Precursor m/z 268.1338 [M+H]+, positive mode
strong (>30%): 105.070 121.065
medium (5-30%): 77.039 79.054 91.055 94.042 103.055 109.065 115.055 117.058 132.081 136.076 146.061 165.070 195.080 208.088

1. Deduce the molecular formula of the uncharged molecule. C17H17NO2
2. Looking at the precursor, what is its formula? C17H18NO2+
3. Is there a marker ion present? 91.055 = benzyl/tropylium, 77.039 = phenyl
4. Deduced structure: COc1cccc(CNC(=O)C2Cc3ccccc32)c1
5. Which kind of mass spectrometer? Bruker timsTOF Pro 2
6. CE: 40 eV
7. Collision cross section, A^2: 164.7
